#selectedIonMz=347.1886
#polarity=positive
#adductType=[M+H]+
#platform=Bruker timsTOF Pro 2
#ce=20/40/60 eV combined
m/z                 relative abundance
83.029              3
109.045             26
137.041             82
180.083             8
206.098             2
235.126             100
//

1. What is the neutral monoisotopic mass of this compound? 346.1805
2. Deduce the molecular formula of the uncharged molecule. C18H23FN4O2
3. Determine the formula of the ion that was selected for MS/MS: C18H24FN4O2+
4. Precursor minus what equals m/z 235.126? C5H8N2O
5. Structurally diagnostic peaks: 109.045 = fluorobenzyl
6. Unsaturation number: 9
7. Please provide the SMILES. CCCc1noc(CN2CCN(C(=O)c3ccc(C)c(F)c3)CC2)n1
8. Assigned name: 1-(3-fluoro-4-methylbenzoyl)-4-[(3-propyl-1,2,4-oxadiazol-5-yl)methyl]piperazine
